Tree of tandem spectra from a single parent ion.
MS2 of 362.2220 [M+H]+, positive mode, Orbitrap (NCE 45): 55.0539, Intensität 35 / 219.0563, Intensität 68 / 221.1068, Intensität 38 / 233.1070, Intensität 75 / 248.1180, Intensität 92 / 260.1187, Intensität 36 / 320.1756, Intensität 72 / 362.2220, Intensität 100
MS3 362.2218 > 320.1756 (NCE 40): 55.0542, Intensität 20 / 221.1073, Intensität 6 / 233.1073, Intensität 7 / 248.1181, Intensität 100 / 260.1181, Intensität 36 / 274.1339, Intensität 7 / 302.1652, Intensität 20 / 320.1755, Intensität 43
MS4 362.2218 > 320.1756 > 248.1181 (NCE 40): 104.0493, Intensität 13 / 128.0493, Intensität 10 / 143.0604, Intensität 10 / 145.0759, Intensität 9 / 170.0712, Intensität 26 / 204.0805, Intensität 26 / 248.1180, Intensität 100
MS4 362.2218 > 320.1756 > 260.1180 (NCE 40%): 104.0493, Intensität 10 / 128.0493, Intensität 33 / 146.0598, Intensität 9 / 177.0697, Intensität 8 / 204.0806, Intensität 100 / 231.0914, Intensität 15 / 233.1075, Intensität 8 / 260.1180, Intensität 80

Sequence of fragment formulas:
C23H28N3O+ -(C3H6)-> C20H22N3O+ -(C4H8O)-> C16H14N3+
C23H28N3O+ -(C3H6)-> C20H22N3O+ -(C3H8O)-> C17H14N3+
1. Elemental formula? C23H27N3O
2. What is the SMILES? CC(C)N(CCCCO)c1cnc(-c2ccccc2)c(-c2ccccc2)n1
